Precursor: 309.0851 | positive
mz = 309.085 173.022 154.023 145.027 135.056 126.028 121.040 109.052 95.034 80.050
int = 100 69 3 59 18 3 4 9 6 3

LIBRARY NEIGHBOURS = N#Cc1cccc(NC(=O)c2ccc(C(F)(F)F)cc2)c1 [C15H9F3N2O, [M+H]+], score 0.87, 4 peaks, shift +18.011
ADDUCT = [M+H]+
FORMULA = C15H11F3N2O2
FRAGMENTS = 173.022 C8H4F3O+, 145.027 C7H4F3+, 109.052 C6H7NO+
SMILES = O=C(c1ccc(C(F)(F)F)cc1)N1CCOc2ccncc21
NAME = 4-[4-(trifluoromethyl)benzoyl]-2H,3H,4H-pyrido[4,3-b][1,4]oxazine
INSTRUMENT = Bruker timsTOF Pro 2
COLLISION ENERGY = 20/40/60 eV combined
CCS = 168.8
